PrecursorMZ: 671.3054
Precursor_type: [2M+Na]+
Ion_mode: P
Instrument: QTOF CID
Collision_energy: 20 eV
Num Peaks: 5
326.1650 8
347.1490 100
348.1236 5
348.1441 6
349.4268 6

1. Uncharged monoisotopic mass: 324.1586
2. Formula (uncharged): C18H20N4O2
3. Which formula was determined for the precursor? C36H40N8NaO4+
